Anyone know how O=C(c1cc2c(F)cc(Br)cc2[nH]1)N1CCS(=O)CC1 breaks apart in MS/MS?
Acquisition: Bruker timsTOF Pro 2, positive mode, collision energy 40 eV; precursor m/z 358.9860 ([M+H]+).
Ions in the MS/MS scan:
big peaks [> 30 %]:
211.9512 [C8H4BrFN+] 239.9462 [C9H4BrFNO+]
mid-size peaks [5–30 %]:
117.9959 [C3H4NO2S+] 120.0480 [C4H10NOS+] 184.9409
small peaks [≤ 5 %]:
146.0271 [C5H8NO2S+]
Ion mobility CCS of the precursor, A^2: 171.2
